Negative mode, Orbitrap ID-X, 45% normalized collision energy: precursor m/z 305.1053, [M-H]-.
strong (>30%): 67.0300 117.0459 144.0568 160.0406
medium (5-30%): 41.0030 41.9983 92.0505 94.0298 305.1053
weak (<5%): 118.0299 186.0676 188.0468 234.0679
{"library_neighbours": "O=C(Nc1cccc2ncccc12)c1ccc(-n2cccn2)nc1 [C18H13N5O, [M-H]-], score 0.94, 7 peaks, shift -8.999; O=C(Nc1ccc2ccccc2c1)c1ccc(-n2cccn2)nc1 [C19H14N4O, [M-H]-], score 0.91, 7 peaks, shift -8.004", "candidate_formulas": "C11H20Cl2N6 (-0.2 ppm), C15H19N2O3P (-2.5 ppm), C8H16FN8O2P (+2.6 ppm), C17H14N4O2 (+2.9 ppm), C17H22OS2 (+4.5 ppm); 24 CHNOPSFCl formulas within 5 ppm", "formula": "C17H14N4O2", "fragments": "160.0406 C9H6NO2-, 144.0568 C8H6N3-, 67.0300 C3H3N2-", "rdbe": "13", "groups": "amide; ketone; benzene ring; pyridine; pyrazole", "name": "N-(3-acetylphenyl)-6-(1H-pyrazol-1-yl)nicotinamide", "smiles": "CC(=O)c1cccc(NC(=O)c2ccc(-n3cccn3)nc2)c1"}
